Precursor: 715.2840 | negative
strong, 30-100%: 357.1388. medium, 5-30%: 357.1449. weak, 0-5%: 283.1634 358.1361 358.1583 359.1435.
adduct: [2M-H]-
formula: C18H22N4O2S
fragments: 357.1388 C18H21N4O2S-
rdbe: 10
instrument: Bruker timsTOF Pro 2
collision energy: 20 eV
ccs: 259.9
